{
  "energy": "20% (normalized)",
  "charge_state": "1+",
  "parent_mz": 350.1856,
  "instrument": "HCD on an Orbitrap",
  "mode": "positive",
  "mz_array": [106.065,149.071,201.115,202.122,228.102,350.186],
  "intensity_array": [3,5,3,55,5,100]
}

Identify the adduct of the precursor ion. [M+H]+. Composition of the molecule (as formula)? C21H23N3O2. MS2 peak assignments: 228.102 C14H14NO2+, 202.122 C13H16NO+, 201.115 C13H15NO+, 149.071 C8H9N2O+. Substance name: 1-ETHYL-4-(4-METHOXYPHENYL)-N-[1-(PYRIDIN-3-YL)ETHYL]-1H-PYRROLE-2-CARBOXAMIDE. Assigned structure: CCn1cc(-c2ccc(OC)cc2)cc1C(=O)NC(C)c1cccnc1.
